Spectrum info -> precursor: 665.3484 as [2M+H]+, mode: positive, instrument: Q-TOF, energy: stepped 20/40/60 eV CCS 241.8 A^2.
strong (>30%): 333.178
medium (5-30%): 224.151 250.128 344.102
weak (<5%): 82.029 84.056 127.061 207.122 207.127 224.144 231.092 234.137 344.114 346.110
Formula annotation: C14H20N8O2
List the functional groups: amide
What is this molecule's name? 1-methyl-N-[(1R,2S)-2-(1-methyl-1H-1,2,3-triazole-5-amido)cyclohexyl]-1H-1,2,3-triazole-5-carboxamide
What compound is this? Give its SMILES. N(C(=O)c1cnnn1C)C1CCCCC1NC(=O)c1cnnn1C
